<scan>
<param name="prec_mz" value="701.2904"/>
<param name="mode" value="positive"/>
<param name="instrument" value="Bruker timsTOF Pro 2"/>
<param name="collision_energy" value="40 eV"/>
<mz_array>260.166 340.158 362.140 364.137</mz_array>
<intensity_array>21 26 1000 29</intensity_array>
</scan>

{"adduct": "[2M+Na]+", "neutral_mass": "339.1504", "formula": "C17H25NO4S"}
